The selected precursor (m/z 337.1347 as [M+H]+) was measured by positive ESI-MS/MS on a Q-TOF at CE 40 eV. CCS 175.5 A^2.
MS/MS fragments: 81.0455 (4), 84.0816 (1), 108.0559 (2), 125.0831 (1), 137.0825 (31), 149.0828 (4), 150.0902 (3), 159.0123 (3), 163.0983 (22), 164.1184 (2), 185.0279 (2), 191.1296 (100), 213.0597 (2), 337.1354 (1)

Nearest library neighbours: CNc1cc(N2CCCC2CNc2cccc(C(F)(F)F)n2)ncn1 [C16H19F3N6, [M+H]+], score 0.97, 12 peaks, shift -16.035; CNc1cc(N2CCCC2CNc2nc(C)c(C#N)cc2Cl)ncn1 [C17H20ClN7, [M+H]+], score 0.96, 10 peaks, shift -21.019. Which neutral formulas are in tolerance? C13H22F5O2P (-1.0 ppm), C15H18ClFN6 (+2.6 ppm), C18H22FO3P (-4.9 ppm), C10H18F2N8OS (-5.4 ppm), C12H18F2N4O5 (+8.6 ppm); 62 CHNOPSFCl formulas within 10 ppm. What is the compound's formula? C15H18ClFN6. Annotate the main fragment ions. 191.1296 C10H15N4+; 163.0983 C8H11N4+; 149.0828 C7H9N4+; 137.0825 C6H9N4+; 81.0455 C4H5N2+. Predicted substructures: pyridine; pyrrolidine; pyrimidine; aryl fluoride; aryl chloride. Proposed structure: CNc1cc(N2CCCC2CNc2ncc(Cl)cc2F)ncn1. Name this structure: 6-(2-{[(5-chloro-3-fluoropyridin-2-yl)amino]methyl}pyrrolidin-1-yl)-N-methylpyrimidin-4-amine.
